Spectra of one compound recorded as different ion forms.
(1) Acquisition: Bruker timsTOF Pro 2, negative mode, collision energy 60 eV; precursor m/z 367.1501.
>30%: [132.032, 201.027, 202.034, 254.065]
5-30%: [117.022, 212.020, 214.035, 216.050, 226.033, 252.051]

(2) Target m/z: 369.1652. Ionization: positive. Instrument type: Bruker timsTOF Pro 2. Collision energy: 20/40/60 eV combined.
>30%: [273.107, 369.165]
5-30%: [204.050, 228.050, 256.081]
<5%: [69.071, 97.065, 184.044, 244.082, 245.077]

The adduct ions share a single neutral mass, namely 368.1574 from 367.1501 as [M-H]-, 368.1579 from 369.1652 as [M+H]+.
1. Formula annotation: C16H19F3N6O
2. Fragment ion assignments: from the [M-H]- precursor, 254.065 C10H7F3N5-, 252.051 C10H5F3N5-, 214.035 C7H3F3N5-, 202.034 C6H3F3N5-, 132.032 C5H2N5-
3. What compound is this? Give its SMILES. O=C(C1CCCC1)N1CCC(Nc2nc(C(F)(F)F)nc3[nH]cnc23)C1
